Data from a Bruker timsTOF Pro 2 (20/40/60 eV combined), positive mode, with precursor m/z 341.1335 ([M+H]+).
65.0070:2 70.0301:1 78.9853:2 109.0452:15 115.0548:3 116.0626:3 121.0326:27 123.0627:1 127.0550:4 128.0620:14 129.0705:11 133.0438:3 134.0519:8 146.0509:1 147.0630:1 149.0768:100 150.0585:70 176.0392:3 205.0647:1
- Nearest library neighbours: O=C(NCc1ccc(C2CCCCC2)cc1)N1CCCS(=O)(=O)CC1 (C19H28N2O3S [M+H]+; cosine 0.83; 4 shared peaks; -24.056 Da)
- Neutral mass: 340.1257
- From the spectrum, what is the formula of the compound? C16H21FN2O3S
- Can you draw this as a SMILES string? N(Cc1ccc(C2CC2)cc1F)C(=O)N1CCCS(=O)(=O)CC1
